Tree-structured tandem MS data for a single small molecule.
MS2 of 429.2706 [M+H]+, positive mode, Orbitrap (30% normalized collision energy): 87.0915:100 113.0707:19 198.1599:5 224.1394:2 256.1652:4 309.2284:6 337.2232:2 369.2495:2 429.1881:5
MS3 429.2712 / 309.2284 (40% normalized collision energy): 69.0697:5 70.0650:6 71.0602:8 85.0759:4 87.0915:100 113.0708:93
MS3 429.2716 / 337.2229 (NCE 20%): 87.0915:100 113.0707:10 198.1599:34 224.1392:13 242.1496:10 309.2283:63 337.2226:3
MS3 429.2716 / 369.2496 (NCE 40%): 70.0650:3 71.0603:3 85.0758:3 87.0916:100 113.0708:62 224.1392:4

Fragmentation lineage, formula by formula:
C20H37N4O6+, minus C4H8O4 gives C16H29N4O2+
C20H37N4O6+, minus C3H8O3 gives C17H29N4O3+
C20H37N4O6+, minus C2H4O2 gives C18H33N4O4+
Q: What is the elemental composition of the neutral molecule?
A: C20H36N4O6
Q: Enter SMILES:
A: O=C(NC(C(=O)OC)C(C)CC)N1CCN(C(=O)NC(C(=O)OC)C(C)CC)CC1
